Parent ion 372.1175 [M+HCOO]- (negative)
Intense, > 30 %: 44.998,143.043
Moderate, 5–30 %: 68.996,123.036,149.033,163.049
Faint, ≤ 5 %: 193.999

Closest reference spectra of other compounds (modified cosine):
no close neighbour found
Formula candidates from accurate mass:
C15H16F3N3O2 (-0.5 ppm), C9H18FN5O7 (+0.8 ppm), C12H20ClF6N (+1.4 ppm), C10H19F6N3S (-3.3 ppm); 29 CHNOPSFCl formulas within 5 ppm
What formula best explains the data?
C15H16F3N3O2
State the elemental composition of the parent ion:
C16H17F3N3O4-
Which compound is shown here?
N-(4-methoxybenzyl)-2-[5-methyl-3-(trifluoromethyl)-1H-pyrazol-1-yl]acetamide
Suggested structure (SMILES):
COc1ccc(CNC(=O)Cn2nc(C(F)(F)F)cc2C)cc1
Instrument:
Orbitrap ID-X
Collision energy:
60% (normalized)
